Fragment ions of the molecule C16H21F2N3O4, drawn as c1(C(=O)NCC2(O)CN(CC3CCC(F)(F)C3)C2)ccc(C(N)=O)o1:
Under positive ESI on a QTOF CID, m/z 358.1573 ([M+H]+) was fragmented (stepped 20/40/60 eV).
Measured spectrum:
moderate, 5-30% at m/z 79.054 [C6H7+],99.060 [C6H8F+],81.070 [C6H9+],138.019 [C6H4NO3+],128.088 [C7H11FN+],340.147 [C16H20F2N3O3+].
major, >30% at m/z 358.157 [C16H22F2N3O4+],148.094 [C7H12F2N+].
Ion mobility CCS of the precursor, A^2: 181.4
